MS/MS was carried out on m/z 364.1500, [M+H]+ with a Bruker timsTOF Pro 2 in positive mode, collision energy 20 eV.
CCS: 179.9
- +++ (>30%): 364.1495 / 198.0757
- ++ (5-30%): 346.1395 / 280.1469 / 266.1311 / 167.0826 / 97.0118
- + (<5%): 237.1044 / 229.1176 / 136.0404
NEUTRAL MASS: 363.1417
FORMULA: C18H22FN3O2S
FRAGMENTS: 346.1395 C18H21FN3OS+, 198.0757 C10H13FNS+, 167.0826 C8H11N2O2+
NEUTRAL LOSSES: H2O (water) to 346.1395
RDBE: 9
SMILES: Cc1ccc(C(=O)N(C)CC2CC(F)CN2Cc2cccs2)c(=O)[nH]1
